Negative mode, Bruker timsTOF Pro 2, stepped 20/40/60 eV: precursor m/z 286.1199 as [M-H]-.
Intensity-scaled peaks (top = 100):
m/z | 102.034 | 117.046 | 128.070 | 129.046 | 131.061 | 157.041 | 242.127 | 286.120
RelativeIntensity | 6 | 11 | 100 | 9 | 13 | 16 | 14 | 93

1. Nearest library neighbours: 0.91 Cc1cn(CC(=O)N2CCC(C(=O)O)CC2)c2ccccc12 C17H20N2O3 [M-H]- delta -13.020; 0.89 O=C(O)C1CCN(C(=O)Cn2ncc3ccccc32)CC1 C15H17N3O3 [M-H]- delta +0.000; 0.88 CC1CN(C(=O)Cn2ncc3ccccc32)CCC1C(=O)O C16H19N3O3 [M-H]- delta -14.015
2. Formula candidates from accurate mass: C15H17N3O3 (+0.6 ppm), C14H22ClNO3 (-5.7 ppm), C8H14FN9O2 (+6.0 ppm), C15H20ClF2N (+6.8 ppm), C15H17F4N (-8.8 ppm); 29 CHNOPSFCl formulas within 10 ppm
3. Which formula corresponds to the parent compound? C15H17N3O3
4. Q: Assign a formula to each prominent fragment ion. 157.041 C9H5N2O-, 131.061 C8H7N2-, 128.070 C6H10NO2-
5. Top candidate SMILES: O=C(O)C1CCN(C(=O)Cn2cnc3ccccc32)CC1
